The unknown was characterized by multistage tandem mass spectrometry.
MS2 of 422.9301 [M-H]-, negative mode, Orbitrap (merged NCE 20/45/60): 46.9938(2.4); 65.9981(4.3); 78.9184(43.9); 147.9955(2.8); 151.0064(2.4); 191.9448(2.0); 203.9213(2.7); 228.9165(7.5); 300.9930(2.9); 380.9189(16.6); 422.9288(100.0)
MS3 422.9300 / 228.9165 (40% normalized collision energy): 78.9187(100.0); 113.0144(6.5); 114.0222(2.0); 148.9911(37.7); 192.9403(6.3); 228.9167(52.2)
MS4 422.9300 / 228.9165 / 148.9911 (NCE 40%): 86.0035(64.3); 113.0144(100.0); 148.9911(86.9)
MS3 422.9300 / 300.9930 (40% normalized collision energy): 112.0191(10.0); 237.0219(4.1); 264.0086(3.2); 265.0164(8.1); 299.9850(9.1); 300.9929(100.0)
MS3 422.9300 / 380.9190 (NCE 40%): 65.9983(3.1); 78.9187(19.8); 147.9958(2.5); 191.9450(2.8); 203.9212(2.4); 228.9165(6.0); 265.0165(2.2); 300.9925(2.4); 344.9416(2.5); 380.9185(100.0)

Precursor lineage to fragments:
C17H10BrCl2N2O2-, minus C2H3BrO gives C15H7Cl2N2O-
C17H10BrCl2N2O2-, minus C2H2O gives C15H8BrCl2N2O-
1. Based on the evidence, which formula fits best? C17H11BrCl2N2O2
2. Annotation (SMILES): CC(=O)c1c(Nc2ccc(Cl)cc2)[nH]c2c(Br)ccc(Cl)c2c1=O
